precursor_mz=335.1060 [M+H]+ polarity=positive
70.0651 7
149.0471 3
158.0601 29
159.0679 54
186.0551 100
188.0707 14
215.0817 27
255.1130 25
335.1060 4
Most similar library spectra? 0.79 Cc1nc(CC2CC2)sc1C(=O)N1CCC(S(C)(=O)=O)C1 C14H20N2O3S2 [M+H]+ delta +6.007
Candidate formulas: C16H18N2O4S (0.0 ppm), C13H22ClF3O2S (+1.8 ppm), C9H12F6N6O (+3.1 ppm); 47 CHNOPSFCl formulas within 5 ppm
What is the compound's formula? C16H18N2O4S
Note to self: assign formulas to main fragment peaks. 255.1130 C15H15N2O2+; 215.0817 C12H11N2O2+; 186.0551 C11H8NO2+; 159.0679 C10H9NO+; 158.0601 C10H8NO+
SMILES: Cc1nc(-c2ccco2)ccc1C(=O)N1CCC(S(C)(=O)=O)C1
Which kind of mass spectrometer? Orbitrap ID-X
Collision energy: NCE 45%
